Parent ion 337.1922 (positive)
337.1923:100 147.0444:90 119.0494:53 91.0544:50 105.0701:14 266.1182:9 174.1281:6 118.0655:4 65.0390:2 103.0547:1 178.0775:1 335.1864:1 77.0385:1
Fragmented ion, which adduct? [M+H]+. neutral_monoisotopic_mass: 336.1838. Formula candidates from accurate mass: C16H27F3N2S (+0.7 ppm), C21H24N2O2 (+3.4 ppm), C16H22F2N6 (-7.4 ppm), C14H29FN4S2 (+9.4 ppm); 30 CHNOPSFCl formulas within 10 ppm. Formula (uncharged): C21H24N2O2. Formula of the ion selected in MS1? C21H25N2O2+. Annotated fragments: 147.0444 C9H7O2+, 119.0494 C8H7O+, 91.0544 C7H7+. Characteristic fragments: 91.0544 = benzyl/tropylium. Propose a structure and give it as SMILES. O=C(NCc1ccccc1CN1CCCC1)c1ccc2c(c1)COC2. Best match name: N-({2-[(pyrrolidin-1-yl)methyl]phenyl}methyl)-1,3-dihydro-2-benzofuran-5-carboxamide. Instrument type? Bruker timsTOF Pro 2. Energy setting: stepped 20/40/60 eV. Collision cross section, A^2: 185.8.
